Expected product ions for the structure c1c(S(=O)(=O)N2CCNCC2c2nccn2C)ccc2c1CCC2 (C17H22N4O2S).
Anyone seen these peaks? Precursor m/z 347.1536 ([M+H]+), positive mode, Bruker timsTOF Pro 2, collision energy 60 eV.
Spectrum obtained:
136.0875 22
117.0704 100
115.0548 80
109.0766 20
107.0611 11
97.0767 85
91.0549 33
83.0610 36
Collision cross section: 181.1
